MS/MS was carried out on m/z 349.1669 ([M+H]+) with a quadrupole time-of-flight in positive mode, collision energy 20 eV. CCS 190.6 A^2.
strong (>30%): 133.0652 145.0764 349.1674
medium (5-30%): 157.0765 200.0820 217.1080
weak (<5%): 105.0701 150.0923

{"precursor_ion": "C20H21N4O2+", "formula": "C20H20N4O2", "rdbe": "13", "smiles": "O1CCC(NC(=O)NCc2cnn(-c3ccccc3)c2)c2ccccc21"}
